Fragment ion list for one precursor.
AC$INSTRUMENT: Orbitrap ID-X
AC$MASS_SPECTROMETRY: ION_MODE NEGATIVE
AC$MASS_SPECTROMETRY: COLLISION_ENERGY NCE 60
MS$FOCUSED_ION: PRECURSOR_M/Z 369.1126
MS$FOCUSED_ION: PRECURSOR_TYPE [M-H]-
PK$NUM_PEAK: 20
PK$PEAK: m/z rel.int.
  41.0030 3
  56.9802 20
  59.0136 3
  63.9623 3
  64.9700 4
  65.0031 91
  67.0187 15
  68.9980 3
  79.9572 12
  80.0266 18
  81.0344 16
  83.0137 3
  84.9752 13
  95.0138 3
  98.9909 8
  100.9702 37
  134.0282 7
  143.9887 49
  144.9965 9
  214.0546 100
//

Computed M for [M-H]-: 369.1126 + 1.0073 = 370.1199
Got 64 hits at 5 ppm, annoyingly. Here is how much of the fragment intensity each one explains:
C16H22N2O6S +0.1 ppm, 100%
C14H24F2N2O3S2 +0.6 ppm, 100%
C11H23ClN6O4S +2.4 ppm, 100%
C10H23N6O5PS +2.8 ppm, 100%
C13H23FN2O7S -3.0 ppm, 100%
Candidate C16H22N2O6S preferred (+0.1 ppm, RDBE 7); candidates such as C14H24F2N2O3S2 achieve the same coverage only with more heteroatom kinds.
Annotated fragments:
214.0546 C9H12NO3S-, loss of C7H9NO3
143.9887 C5H4O3S-, loss of C11H17N2O3
100.9702 C3HO2S-, loss of C13H20N2O4
81.0344 C5H5O-, loss of C11H16N2O5S
80.0266 C5H4O-, loss of C11H17N2O5S
67.0187 C4H3O-, loss of C12H18N2O5S
65.0031 C4HO-, loss of C12H20N2O5S
Annotated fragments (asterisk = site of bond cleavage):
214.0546 *c1cc(S(=O)(=O)N2CCCC2)c(C)o1
143.9887 *c1cc(S(*)(=O)=O)c(C)o1
81.0344 *c1cc(*)c(C)o1
80.0266 *c1cc(*)c(C)o1
Result: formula C16H22N2O6S, SMILES c1(C(=O)N2CCCC(C(=O)O)C2)cc(S(=O)(=O)N2CCCC2)c(C)o1
